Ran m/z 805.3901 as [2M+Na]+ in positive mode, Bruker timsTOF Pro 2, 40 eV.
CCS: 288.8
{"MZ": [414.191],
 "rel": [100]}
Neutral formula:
C22H25N5O2
Which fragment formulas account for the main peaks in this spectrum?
414.191 C22H25N5NaO2+
